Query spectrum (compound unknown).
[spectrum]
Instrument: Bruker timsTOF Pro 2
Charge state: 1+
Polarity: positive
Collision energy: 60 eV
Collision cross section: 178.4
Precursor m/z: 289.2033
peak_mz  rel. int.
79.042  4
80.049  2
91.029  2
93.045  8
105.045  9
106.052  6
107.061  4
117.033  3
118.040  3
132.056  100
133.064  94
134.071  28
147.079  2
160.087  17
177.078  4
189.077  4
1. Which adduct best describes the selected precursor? [M+H]+
2. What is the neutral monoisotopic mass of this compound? 288.1950
3. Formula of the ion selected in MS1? C16H25N4O+
4. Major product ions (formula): 189.077 C9H9N4O+; 134.071 C7H8N3+; 132.056 C7H6N3+
5. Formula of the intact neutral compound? C16H24N4O
6. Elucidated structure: CCC(CC)CN(CC)C(=O)c1ccc2ncn(C)c2n1
